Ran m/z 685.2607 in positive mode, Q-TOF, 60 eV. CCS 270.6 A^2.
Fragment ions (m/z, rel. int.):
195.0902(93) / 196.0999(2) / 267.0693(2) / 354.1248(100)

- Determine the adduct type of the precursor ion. [2M+Na]+
- What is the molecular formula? C17H21N3O2S
- Fragment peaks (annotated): 354.1248 C17H21N3NaO2S+
